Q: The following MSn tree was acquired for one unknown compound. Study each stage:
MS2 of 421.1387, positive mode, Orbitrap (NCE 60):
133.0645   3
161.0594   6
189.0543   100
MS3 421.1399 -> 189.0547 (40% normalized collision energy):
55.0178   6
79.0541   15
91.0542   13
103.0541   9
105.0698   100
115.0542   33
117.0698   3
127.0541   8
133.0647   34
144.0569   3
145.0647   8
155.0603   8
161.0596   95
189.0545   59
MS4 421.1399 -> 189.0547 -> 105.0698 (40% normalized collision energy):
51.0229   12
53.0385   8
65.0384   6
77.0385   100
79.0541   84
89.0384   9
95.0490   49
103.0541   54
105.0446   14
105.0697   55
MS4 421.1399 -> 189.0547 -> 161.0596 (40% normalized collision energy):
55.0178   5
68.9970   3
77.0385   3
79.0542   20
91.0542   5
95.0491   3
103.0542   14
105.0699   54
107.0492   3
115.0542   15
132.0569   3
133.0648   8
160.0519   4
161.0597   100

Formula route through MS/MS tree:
C23H21N2O6+ -(C12H12N2O3)-> C11H9O3+ -(CO)-> C10H9O2+
1. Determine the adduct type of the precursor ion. [M+H]+
2. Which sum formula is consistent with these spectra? C23H20N2O6
3. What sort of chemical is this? Carboxylic acids and derivatives
4. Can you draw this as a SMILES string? c1(CC(NC(=O)Cc2c(C)c3ccc(O)cc3oc2=O)C(=O)O)c[nH]c2ccccc12
5. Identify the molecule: EiM07-20340
